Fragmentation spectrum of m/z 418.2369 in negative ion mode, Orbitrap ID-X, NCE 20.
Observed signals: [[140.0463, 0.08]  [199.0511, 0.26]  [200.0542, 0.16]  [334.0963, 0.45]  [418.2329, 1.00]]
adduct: [M]-
neutral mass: 418.2369
candidate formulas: C25H30N4O2 (-1.3 ppm), C16H32FN8O2P (-1.5 ppm), C12H35ClN10O2S (+2.3 ppm), C22H39FO2S2 (-2.9 ppm), C17H37ClF2N4OS (+4.5 ppm); 41 CHNOPSFCl formulas within 5 ppm
formula: C25H30N4O2
fragments: 199.0511 C11H7N2O2-
smiles: C(Cc1nc2ccccc2c(=O)[nH]1)C(=O)N1CCCN(CCCc2ccccc2)CC1
